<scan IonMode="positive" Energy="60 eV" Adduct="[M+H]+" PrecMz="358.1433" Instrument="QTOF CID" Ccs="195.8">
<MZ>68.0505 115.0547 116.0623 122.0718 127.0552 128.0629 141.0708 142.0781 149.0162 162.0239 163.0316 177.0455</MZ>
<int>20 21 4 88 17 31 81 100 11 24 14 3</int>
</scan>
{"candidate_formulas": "C18H20ClN5O (+1.1 ppm), C15H26ClF2NO2S (+5.4 ppm), C13H20FN7O2S (-6.4 ppm); 71 CHNOPSFCl formulas within 10 ppm", "formula": "C18H20ClN5O", "precursor_ion": "C18H21ClN5O+", "fragments": "142.0781 C11H10+; 141.0708 C11H9+; 122.0718 C6H8N3+", "smiles": "O=C(NCc1nc(C2CC2)n[nH]1)N1CC=C(c2cccc(Cl)c2)CC1"}
